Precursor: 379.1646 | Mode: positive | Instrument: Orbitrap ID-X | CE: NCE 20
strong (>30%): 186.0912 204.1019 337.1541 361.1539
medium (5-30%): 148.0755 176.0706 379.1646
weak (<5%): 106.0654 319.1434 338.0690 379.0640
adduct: [M+H]+
formula: C22H22N2O4
smiles: CC(=O)Nc1ccc(CC(=O)N2CCCC3(C2)OC(=O)c2ccccc23)cc1
